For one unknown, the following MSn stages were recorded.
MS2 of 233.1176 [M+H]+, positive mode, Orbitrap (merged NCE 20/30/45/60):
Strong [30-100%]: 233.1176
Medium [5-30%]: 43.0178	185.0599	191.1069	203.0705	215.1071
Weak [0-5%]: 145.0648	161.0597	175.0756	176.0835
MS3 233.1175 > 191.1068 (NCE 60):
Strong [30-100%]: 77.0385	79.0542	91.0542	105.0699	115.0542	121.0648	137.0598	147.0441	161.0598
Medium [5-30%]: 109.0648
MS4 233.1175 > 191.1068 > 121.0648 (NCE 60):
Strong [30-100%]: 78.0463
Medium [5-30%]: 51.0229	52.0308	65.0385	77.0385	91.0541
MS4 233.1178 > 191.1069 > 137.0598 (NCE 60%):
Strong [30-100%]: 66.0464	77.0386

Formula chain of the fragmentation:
C14H17O3+ -(C2H2O)-> C12H15O2+ -(C4H6O)-> C8H9O+
C14H17O3+ -(C2H2O)-> C12H15O2+ -(C4H6)-> C8H9O2+
Q: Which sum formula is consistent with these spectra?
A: C14H16O3
Q: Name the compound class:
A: Benzopyrans / 1-benzopyrans
Q: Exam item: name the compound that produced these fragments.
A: Encecalin
Q: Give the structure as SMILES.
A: c1(OC)cc2c(cc1C(C)=O)C=CC(C)(C)O2
Q: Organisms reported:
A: Encelia farinosa, Tithonia diversifolia, Helianthella quinquenervis and 14 more
